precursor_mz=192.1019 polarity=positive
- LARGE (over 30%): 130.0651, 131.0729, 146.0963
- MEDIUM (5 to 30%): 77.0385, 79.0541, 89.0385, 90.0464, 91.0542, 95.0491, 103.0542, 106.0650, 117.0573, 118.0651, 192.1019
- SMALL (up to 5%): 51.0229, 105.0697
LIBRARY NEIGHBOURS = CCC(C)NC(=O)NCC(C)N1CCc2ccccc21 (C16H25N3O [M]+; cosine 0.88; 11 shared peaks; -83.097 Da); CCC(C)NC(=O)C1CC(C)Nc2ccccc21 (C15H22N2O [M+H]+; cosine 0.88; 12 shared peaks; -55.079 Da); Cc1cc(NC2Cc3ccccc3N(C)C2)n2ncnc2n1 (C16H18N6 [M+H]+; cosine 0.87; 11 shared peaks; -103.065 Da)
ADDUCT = [M+H]+
FORMULA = C11H13NO2
FRAGMENTS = 146.0963 C10H12N+, 131.0729 C9H9N+, 130.0651 C9H8N+
NEUTRAL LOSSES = CH2O2 (formic acid (or H2O + CO)) to 146.0963
SMILES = CC1CC(C(=O)O)c2ccccc2N1
INSTRUMENT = Orbitrap ID-X, MSn scans merged into one pseudo-MS2
COLLISION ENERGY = NCE 20/30/40/60 merged
